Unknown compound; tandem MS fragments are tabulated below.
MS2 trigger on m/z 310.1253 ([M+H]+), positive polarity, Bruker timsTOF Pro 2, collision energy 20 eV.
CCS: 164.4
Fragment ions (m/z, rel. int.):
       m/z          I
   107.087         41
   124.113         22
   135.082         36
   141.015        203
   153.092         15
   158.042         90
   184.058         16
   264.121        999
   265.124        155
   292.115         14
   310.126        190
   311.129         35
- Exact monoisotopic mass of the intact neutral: 309.1176
- Report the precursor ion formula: C16H18F2NO3+
- For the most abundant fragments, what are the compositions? 264.121 C15H16F2NO+, 158.042 C7H6F2NO+, 141.015 C7H3F2O+
- Parent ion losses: CH2O2 (formic acid (or H2O + CO)) to 264.121
- Which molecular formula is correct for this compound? C16H17F2NO3
- Functional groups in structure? carboxylic acid, amide, benzene ring, pyrrolidine, aryl fluoride
- Assigned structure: O=C(O)C1CC2CCCCC2N1C(=O)c1cccc(F)c1F
